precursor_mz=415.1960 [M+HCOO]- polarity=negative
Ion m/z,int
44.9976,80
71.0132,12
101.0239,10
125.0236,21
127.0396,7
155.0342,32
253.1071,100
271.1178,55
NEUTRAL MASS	370.1992
CANDIDATE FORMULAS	C20H29ClF2N2 (-2.5 ppm), C13H23FN10O2 (-3.1 ppm), C19H30O7 (-3.7 ppm); 28 CHNOPSFCl formulas within 5 ppm
FORMULA	C19H30O7
FRAGMENTS	271.1178 C13H19O6-; 253.1071 C13H17O5-; 44.9976 CHO2-
GROUPS	alcohol
SMILES	OC1OC(C2COC3(CCCCC3)O2)C2OC3(CCCCC3)OC2C1O
INSTRUMENT	Orbitrap ID-X
COLLISION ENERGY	20% (normalized)
